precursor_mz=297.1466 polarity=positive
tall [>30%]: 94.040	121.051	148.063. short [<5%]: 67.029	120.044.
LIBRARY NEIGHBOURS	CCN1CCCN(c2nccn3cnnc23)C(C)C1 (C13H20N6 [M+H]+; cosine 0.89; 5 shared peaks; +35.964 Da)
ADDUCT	[M+H]+
FORMULA	C15H16N6O
GROUPS	amide; benzene ring
SMILES	CCc1ccccc1NC(=O)CNc1nccn2cnnc12
NAME	N-(2-ethylphenyl)-2-({[1,2,4]triazolo[4,3-a]pyrazin-8-yl}amino)acetamide
INSTRUMENT	Bruker timsTOF Pro 2
COLLISION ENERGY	60 eV
CCS	172.4
